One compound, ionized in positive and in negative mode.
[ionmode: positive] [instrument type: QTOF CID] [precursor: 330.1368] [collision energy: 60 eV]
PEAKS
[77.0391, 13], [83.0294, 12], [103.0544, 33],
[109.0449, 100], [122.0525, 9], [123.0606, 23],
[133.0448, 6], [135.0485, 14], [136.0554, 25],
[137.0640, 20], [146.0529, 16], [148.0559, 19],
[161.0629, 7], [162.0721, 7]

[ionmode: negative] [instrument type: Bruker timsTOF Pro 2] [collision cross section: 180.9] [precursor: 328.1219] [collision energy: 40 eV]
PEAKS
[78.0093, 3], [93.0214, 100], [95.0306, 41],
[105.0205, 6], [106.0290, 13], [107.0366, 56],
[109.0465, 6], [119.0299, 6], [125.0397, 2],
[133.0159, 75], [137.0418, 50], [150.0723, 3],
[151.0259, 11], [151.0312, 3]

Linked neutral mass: 329.1295 from 330.1368 as [M+H]+; 329.1292 from 328.1219 as [M-H]-
Deduce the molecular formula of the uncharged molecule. C16H16FN5O2
What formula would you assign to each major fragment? from the [M-H]- precursor, 137.0418 C8H6FO-, 133.0159 C5HN4O-, 107.0366 C4H3N4-, 106.0290 C6H4NO-, 95.0306 C6H4F-
Any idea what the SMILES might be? CC1CN(C(=O)Cn2cnc(C#N)n2)CC(c2ccc(F)cc2)O1
